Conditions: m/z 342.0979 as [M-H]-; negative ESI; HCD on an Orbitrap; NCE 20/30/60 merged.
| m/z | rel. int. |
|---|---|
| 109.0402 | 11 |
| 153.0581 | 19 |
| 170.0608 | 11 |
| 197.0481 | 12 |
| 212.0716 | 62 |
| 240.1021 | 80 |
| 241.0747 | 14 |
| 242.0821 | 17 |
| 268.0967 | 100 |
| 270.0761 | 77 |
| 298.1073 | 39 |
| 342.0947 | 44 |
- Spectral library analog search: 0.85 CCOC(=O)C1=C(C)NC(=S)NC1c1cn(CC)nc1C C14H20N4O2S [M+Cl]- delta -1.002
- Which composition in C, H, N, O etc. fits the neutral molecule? C18H17NO6
- Assign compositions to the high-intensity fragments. 298.1073 C17H16NO4-, 270.0761 C15H12NO4-, 268.0967 C16H14NO3-, 240.1021 C15H14NO2-, 212.0716 C13H10NO2-
- Groups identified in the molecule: carboxylic acid, ester, methoxy, benzene ring
- Structure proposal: COC(=O)c1cc(-c2cc3c(cc2C(=O)O)OCO3)n2c1CCCC2
